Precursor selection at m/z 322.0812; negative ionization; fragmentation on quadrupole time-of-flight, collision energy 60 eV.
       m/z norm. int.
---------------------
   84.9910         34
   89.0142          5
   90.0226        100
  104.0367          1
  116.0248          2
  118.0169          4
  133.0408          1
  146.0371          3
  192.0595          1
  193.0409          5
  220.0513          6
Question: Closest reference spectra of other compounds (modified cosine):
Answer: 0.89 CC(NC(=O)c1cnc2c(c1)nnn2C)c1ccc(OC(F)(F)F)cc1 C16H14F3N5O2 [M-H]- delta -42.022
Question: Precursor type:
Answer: [M-H]-
Question: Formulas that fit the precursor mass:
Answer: C15H12F3N3O2 (+1.0 ppm), C10H15F6N3S (-1.9 ppm), C11H22N3O2PS2 (-1.9 ppm), C10H21ClF2NO4P (+6.2 ppm), C8H17F4N5S2 (+7.2 ppm); 67 CHNOPSFCl formulas within 10 ppm
Question: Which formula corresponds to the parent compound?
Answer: C15H12F3N3O2
Question: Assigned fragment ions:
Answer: 220.0513 C13H6N3O-; 118.0169 C6H2N2O-; 90.0226 C5H2N2-; 89.0142 C5HN2-; 84.9910 CF3O-
Question: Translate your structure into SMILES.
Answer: CN(Cc1cccc(OC(F)(F)F)c1)C(=O)c1cc(C#N)c[nH]1
